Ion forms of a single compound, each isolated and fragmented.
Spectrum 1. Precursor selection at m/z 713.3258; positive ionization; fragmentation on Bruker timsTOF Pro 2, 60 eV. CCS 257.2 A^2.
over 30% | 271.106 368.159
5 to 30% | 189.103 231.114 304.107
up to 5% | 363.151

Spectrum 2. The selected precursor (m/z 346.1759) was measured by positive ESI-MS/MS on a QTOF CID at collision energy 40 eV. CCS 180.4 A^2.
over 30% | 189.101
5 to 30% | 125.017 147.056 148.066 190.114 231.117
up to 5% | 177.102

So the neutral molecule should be 345.1683 from 713.3258 as [2M+Na]+; 345.1686 from 346.1759 as [M+H]+.
1. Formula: C18H23N3O4
2. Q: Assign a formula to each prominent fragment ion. from the [2M+Na]+ precursor, 368.159 C18H23N3NaO4+; 231.114 C13H15N2O2+; 189.103 C11H13N2O+
3. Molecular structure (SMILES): CCCn1c(=O)n(CCC(=O)N2CCCC2C(=O)O)c2ccccc21
4. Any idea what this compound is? (2R)-1-[3-(2-oxo-3-propyl-2,3-dihydro-1H-1,3-benzodiazol-1-yl)propanoyl]pyrrolidine-2-carboxylic acid
